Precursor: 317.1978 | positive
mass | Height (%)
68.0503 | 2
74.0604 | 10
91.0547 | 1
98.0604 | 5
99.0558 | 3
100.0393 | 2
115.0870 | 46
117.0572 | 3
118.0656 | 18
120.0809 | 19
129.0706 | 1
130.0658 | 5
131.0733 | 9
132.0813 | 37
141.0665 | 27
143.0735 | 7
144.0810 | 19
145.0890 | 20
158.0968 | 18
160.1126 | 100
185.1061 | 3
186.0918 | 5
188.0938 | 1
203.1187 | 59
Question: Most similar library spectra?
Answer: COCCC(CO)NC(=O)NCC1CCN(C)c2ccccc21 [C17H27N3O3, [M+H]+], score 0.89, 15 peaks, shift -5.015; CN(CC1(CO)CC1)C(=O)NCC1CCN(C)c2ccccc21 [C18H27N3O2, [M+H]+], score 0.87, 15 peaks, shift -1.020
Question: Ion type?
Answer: [M+H]+
Question: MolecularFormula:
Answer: C17H24N4O2
Question: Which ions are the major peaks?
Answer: 203.1187 C12H15N2O+; 160.1126 C11H14N+; 115.0870 C5H11N2O+
Question: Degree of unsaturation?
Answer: 8
Question: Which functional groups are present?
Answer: amide; aniline nitrogen; urea; benzene ring
Question: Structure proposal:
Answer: CC(=O)NC1CN(C(=O)NCC2CCN(C)c3ccccc32)C1
Question: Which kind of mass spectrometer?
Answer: Bruker timsTOF Pro 2
Question: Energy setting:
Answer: 40 eV
Question: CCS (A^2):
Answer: 169.9
